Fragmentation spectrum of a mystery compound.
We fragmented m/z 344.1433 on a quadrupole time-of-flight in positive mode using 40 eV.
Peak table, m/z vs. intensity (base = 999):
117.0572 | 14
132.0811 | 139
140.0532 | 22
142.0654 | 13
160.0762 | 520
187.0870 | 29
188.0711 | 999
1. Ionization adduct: [M+H]+
2. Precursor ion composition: C18H22N3O2S+
3. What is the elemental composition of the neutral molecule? C18H21N3O2S
4. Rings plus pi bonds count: 10
5. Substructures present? amide; lactam; benzene ring; thiazole
6. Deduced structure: CCC(NC(=O)c1ccccc1N1CCCC1=O)c1nc(C)cs1
